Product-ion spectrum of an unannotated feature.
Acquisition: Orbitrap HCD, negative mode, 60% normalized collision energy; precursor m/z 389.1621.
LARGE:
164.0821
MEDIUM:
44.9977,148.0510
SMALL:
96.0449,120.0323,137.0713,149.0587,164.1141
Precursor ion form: [M+HCOO]-
Neutral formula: C18H21FN4O2
Title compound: 6-({[(1R)-1-(4-fluoro-2-methylphenyl)ethyl]carbamoyl}amino)-N,N-dimethylpyridine-3-carboxamide
Annotated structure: c1cc(C(=O)N(C)C)cnc1NC(=O)NC(C)c1ccc(F)cc1C
